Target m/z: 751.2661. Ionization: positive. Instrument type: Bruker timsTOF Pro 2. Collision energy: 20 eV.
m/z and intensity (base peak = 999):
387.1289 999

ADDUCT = [2M+Na]+
FORMULA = C19H19F3N2O2
